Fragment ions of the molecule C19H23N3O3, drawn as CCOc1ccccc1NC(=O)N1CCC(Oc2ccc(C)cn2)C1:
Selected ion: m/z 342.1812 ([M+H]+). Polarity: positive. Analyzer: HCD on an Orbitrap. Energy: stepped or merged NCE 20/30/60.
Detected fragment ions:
MZ;Rel. Int.;Annotation
41.0385;4;C3H5+
53.0384;2;C4H5+
68.0492;5;C4H6N+
69.0332;5;C4H5O+
70.0649;38;C4H8N+
92.0492;2;C6H6N+
96.0442;13;C5H6NO+
110.0598;36;C6H8NO+
135.0803;3;C9H11O+
162.0912;10;C10H12NO+
179.1179;3;C10H15N2O+
205.0971;100;C11H13N2O2+
233.1284;17;C13H17N2O2+
342.1801;12;C19H24N3O3+
